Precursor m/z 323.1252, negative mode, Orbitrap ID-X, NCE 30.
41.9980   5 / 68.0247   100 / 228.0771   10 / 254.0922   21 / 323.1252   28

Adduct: [M-H]-
Neutral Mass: 324.1335
Candidate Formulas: C12H21FN2O7 (-2.5 ppm), C16H16N6O2 (-3.1 ppm), C10H21ClN6O4 (+3.7 ppm); 26 CHNOPSFCl formulas within 5 ppm
Formula: C16H16N6O2
Diagnostic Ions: 41.9980 = cyanate
Groups: amide, methoxy, benzene ring, pyrazole
Smiles: COc1ccccc1-c1cc(C(=O)N2CC(n3nccn3)C2)[nH]n1
